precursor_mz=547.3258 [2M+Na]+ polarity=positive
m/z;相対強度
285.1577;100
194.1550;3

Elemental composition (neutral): C15H22N2O2
Annotated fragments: 285.1577 C15H22N2NaO2+, 194.1550 C12H20NO+
Please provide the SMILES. O=C(c1ccon1)N1CCCC2(CCCCCC2)C1
Instrument: Bruker timsTOF Pro 2
Energy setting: stepped 20/40/60 eV
Collision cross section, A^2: 240.4
